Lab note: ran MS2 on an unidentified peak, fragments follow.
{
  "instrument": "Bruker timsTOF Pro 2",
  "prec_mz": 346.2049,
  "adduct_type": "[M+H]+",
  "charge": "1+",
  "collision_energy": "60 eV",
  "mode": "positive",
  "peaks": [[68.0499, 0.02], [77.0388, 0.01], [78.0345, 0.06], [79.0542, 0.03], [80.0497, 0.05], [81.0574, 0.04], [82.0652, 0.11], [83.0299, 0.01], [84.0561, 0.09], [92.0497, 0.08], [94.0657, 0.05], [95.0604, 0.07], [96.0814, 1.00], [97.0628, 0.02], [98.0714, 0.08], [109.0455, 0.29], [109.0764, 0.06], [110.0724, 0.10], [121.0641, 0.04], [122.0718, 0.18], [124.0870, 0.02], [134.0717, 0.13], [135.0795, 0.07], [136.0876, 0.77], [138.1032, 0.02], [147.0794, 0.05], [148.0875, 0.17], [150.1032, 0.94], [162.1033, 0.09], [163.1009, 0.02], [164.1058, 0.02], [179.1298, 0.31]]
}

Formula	C18H24FN5O
Smiles	Cc1nc(C2CCCCN2CC(=O)N(C)Cc2ccccc2F)n[nH]1
